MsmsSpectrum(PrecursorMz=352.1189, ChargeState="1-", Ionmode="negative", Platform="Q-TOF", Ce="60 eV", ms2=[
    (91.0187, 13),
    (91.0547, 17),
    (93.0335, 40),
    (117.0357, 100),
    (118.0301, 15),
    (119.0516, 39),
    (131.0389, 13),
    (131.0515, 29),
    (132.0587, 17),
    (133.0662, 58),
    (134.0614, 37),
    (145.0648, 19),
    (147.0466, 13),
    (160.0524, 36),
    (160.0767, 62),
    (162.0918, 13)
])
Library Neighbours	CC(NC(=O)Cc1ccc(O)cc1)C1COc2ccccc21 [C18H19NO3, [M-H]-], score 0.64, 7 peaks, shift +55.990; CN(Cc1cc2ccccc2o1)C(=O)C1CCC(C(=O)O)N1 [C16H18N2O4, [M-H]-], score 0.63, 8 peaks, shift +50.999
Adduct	[M-H]-
Candidate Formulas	C20H19NO5 (-0.4 ppm), C9H21F2N3O9 (+4.5 ppm), C12H23F4NO4S (-6.3 ppm); 75 CHNOPSFCl formulas within 10 ppm
Formula	C20H19NO5
Fragments	160.0767 C10H10NO-, 133.0662 C9H9O-, 117.0357 C8H5O-
Smiles	O=C(O)c1cccc(CC(=O)N2CCCC2c2ccc3c(c2)OCO3)c1
